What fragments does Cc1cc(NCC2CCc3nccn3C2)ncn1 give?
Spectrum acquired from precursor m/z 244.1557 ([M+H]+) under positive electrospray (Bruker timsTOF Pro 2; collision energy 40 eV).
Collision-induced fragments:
81.046/15, 110.072/17, 119.061/20, 120.069/23, 121.076/23, 122.072/68, 135.092/100, 162.103/52
CCS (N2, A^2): 157.4
